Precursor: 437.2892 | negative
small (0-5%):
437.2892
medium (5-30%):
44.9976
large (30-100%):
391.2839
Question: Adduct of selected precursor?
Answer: [M+HCOO]-
Question: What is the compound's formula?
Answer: C24H40O4
Question: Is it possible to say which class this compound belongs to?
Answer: Bile acids, alcohols and derivatives
Question: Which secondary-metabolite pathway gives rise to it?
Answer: Terpenoids / Steroids / Cholane steroids
Question: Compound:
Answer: Hyodeoxycholic acid
Question: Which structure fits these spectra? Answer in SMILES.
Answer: CC(CCC(=O)O)C1CCC2C3CC(O)C4CC(O)CCC4(C)C3CCC12C
Question: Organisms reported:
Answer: Mus musculus, Ginkgo biloba
Question: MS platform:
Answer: Orbitrap ID-X
Question: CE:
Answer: merged NCE 15/20/60
